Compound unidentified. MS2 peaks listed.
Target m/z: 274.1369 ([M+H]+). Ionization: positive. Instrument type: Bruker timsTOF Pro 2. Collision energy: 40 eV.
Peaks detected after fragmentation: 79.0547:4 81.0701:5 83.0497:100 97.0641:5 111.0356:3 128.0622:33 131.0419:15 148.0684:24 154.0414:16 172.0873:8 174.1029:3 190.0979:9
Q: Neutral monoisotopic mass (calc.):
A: 273.1289
Q: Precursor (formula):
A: C12H18F2N3O2+
Q: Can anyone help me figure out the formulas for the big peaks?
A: 154.0414 C6H5FN3O+, 148.0684 C5H8F2N3+, 131.0419 C5H5F2N2+, 128.0622 C5H7FN3+, 83.0497 C5H7O+
Q: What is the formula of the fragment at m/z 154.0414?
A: C6H5FN3O+
Q: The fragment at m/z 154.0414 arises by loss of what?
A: C6H13FO
Q: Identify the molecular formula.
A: C12H17F2N3O2
Q: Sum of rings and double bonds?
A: 5
Q: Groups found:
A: amide, pyrazole
Q: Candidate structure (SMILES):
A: Cc1[nH]nc(C(F)F)c1NC(=O)CC1CCOCC1
